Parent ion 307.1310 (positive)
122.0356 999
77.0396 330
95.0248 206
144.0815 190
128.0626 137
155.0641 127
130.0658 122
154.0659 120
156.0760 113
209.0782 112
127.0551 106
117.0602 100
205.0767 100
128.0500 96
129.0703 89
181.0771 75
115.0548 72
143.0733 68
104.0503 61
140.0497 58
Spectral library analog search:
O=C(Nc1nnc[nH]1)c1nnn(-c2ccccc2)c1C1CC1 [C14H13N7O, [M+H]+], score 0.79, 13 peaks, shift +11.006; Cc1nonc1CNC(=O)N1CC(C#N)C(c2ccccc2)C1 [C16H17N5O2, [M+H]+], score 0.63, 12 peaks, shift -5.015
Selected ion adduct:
[M+H]+
Which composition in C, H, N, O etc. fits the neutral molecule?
C16H14N6O
Annotated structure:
O=C(Nc1cncnc1)c1nnn(-c2ccccc2)c1C1CC1
Instrument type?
Bruker timsTOF Pro 2
Collision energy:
60 eV
Collision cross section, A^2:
179.7
